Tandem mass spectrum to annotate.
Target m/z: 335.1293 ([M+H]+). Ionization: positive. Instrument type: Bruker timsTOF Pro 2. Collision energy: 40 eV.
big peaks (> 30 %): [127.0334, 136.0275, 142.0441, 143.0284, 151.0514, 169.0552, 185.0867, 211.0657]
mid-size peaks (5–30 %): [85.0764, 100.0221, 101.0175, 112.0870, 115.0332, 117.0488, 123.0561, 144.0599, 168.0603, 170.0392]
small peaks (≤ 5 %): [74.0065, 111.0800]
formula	C14H18N6O2S
rdbe	9
groups	methoxy; aniline nitrogen; urea; pyridine; piperazine
name	N-(2-methoxypyridin-3-yl)-4-(3-methyl-1,2,4-thiadiazol-5-yl)piperazine-1-carboxamide
smiles	COc1ncccc1NC(=O)N1CCN(c2nc(C)ns2)CC1
